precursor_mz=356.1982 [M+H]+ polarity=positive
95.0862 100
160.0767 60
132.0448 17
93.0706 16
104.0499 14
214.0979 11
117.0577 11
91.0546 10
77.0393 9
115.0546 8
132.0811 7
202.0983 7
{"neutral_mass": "355.1896", "candidate_formulas": "C12H30ClN7OS (-3.3 ppm), C20H25N3O3 (+3.7 ppm), C15H34ClN3S2 (+7.5 ppm); 42 CHNOPSFCl formulas within 10 ppm", "formula": "C20H25N3O3", "fragments": "214.0979 C12H12N3O+, 160.0767 C10H10NO+, 132.0448 C8H6NO+, 117.0577 C8H7N+, 104.0499 C7H6N+, 95.0862 C7H11+, 93.0706 C7H9+, 91.0546 C7H7+", "diagnostic_ions": "77.0393 = phenyl", "smiles": "COCCC1(c2nc(-c3cccc(N4CCCC4=O)c3)no2)CCCC1", "name": "1-(3-{5-[1-(2-methoxyethyl)cyclopentyl]-1,2,4-oxadiazol-3-yl}phenyl)pyrrolidin-2-one", "instrument": "Bruker timsTOF Pro 2", "collision_energy": "60 eV"}
